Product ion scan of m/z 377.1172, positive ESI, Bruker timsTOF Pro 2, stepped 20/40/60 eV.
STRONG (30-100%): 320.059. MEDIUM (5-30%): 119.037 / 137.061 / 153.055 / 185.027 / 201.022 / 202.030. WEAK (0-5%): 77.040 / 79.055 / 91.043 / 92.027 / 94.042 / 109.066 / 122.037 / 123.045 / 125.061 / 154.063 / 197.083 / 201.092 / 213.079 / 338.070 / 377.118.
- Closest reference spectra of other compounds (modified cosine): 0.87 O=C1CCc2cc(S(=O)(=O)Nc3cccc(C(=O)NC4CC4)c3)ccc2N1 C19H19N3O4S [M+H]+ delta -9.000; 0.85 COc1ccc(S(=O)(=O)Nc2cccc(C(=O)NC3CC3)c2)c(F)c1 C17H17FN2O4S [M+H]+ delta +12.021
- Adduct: [M+H]+
- Which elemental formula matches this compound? C18H20N2O5S
- Anything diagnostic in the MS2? 77.040 = phenyl
- Compound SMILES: COc1ccc(S(=O)(=O)Nc2cccc(C(=O)NC3CC3)c2)cc1OC
